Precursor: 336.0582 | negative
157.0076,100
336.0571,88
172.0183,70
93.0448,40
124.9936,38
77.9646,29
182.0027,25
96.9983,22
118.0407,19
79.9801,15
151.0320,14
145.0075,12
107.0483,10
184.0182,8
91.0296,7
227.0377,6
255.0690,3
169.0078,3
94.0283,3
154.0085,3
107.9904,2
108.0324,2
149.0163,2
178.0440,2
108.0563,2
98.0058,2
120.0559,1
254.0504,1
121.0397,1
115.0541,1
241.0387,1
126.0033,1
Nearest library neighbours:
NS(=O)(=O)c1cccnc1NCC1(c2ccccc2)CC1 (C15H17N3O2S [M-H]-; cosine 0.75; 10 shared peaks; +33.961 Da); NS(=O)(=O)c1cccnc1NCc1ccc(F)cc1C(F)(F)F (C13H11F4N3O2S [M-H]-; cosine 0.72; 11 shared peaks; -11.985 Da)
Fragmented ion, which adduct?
[M-H]-
Assigned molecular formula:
C15H16ClN3O2S
Which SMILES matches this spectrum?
NS(=O)(=O)c1cccnc1NCC1(c2ccc(Cl)cc2)CC1
Instrument:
Bruker timsTOF Pro 2
Which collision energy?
40 eV
CCS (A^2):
176.2
